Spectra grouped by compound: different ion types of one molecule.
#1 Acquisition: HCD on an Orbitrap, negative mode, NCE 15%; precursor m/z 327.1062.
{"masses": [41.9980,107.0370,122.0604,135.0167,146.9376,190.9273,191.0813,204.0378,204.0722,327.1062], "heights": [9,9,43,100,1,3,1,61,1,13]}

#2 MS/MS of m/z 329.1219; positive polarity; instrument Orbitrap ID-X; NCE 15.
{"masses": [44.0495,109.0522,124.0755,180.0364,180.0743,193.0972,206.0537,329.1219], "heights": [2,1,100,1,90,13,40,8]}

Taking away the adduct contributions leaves 328.1135 from 327.1062 as [M-H]-; 328.1146 from 329.1219 as [M+H]+.
Q: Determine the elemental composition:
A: C14H15F3N4O2
Q: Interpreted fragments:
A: from the [M+H]+ precursor, 206.0537 C7H7F3N3O+, 193.0972 C10H13N2O2+, 180.0743 C6H9F3N3+, 124.0755 C7H10NO+
Q: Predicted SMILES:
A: FC(F)(F)c1ccn(CCNC(=O)Nc2cccc(OC)c2)n1
